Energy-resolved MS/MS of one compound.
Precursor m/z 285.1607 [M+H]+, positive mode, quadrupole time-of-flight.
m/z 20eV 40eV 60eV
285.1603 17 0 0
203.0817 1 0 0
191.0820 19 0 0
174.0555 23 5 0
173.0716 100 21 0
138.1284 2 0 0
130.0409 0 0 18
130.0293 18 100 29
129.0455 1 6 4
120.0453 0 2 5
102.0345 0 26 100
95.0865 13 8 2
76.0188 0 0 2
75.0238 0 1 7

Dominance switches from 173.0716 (C10H9N2O+) to 102.0345 (C7H4N+) across the collision energy range.
FRAGMENTS	191.0820 C10H11N2O2+, 174.0555 C10H8NO2+, 173.0716 C10H9N2O+, 130.0409 C9H6O+, 130.0293 C8H4NO+, 102.0345 C7H4N+, 95.0865 C7H11+
FORMULA	C17H20N2O2
SMILES	C1OCCN(C(=O)c2cccc(C#N)c2)C12CCCCC2
